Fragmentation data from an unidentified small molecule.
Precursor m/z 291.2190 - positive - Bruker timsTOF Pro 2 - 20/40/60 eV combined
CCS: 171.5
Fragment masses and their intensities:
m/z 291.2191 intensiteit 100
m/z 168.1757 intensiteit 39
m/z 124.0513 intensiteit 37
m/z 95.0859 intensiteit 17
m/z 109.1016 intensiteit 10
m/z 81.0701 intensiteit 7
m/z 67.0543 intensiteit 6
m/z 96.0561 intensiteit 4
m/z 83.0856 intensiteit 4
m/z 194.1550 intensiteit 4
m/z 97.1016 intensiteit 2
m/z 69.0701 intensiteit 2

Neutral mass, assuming [M+H]+: 291.2190 - 1.0073 = 290.2117 Da.
We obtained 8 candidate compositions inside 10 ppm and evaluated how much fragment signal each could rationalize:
C13H27FN4O2 -0.3 ppm, 66%
C14H31N2O2P -2.0 ppm, 66%
C16H26N4O +3.7 ppm, 100%
C13H30N4OS -8.0 ppm, 66%
best_formula=C16H26N4O ppm_error=+3.7 rdbe=6
Formulas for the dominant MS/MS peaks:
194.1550 C12H20NO+, loss of C4H7N3
168.1757 C11H22N+, loss of C5H5N3O
124.0513 C5H6N3O+, loss of C11H21N
109.1016 C8H13+, loss of C8H14N4O
96.0561 C4H6N3+, loss of C12H21NO
95.0859 C7H11+, loss of C9H16N4O
83.0856 C6H11+, loss of C10H16N4O
81.0701 C6H9+, loss of C10H18N4O
67.0543 C5H7+, loss of C11H20N4O
Structural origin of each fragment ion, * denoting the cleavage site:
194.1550 *C(=O)N1CCCC2(CCCCCC2)C1
168.1757 *N1CCCC2(CCCCCC2)C1
124.0513 *C(=O)Nc1ccn(C)n1
96.0561 *Nc1ccn(C)n1
The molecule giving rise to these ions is Cn1ccc(NC(=O)N2CCCC3(CCCCCC3)C2)n1 (C16H26N4O).
Exact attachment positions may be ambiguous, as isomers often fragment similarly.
